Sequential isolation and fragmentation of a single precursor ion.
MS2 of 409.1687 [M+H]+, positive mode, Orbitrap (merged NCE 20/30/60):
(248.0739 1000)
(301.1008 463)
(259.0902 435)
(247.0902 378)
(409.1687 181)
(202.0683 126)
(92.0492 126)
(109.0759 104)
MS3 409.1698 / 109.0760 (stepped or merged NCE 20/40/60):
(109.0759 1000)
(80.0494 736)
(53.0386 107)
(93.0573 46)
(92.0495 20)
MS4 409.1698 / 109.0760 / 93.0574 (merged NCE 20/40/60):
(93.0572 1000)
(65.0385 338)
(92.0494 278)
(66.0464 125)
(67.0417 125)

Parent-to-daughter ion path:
C22H25N4O2S+, minus C16H16N2O2S gives C6H9N2+, minus H2N gives C6H7N+
FORMULA	C22H24N4O2S
SMILES	CC(C)c1ccc(-c2nc(C(=O)NCCC(=O)NCc3cccnc3)cs2)cc1
